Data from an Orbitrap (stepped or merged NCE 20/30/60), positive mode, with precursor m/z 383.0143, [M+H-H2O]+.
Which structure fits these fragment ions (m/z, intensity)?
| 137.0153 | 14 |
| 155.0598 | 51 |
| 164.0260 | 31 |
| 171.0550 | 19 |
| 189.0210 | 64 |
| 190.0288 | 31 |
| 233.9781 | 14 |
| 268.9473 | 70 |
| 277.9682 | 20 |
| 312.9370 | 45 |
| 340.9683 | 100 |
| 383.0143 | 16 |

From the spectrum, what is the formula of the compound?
C16H18BrClN2O3
SMILES:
CCOC(=O)c1nc(Br)n(C(C)C)c1C(O)c1ccc(Cl)cc1
